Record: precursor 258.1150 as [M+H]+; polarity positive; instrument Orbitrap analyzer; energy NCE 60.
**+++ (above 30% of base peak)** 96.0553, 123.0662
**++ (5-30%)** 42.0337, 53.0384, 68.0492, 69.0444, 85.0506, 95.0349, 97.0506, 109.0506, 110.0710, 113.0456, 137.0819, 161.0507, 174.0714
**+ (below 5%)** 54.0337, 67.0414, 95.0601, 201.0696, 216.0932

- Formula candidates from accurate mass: C13H12FN5 (+0.2 ppm), C9H17F2NO5 (+1.0 ppm), C10H21F2NS2 (-2.4 ppm), C12H19NO3S (-3.3 ppm), C10H13F2N5O (-4.3 ppm); 7 CHNOPSFCl formulas within 5 ppm
- Neutral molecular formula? C13H12FN5
- DBE: 10
- Substructure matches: aniline nitrogen; benzene ring; pyrimidine; aryl fluoride
- Which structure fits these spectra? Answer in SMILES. c1(CC)cc(Nc2ccc(F)cc2)n2ncnc2n1
- Compound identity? 5-ethyl-N-(4-fluorophenyl)-[1,2,4]triazolo[1,5-a]pyrimidin-7-amine
